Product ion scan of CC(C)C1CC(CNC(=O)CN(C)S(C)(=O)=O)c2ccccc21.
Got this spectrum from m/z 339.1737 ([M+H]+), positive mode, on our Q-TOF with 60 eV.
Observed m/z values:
DOMINANT [> 30 %]: m/z 91.0547; 115.0547; 117.0702
INTERMEDIATE [5–30 %]: m/z 122.0272; 129.0702; 131.0860
MINOR [≤ 5 %]: m/z 78.9848; 103.0551; 105.0701; 128.0624
Collision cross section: 178.6
